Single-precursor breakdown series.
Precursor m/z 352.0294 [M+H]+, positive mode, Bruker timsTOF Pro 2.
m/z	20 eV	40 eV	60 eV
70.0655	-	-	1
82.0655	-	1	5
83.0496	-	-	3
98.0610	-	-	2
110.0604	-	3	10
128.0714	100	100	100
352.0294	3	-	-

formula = C14H14BrN3O3
smiles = O=C(O)C1CCN(Cc2nc(-c3cccc(Br)c3)no2)C1
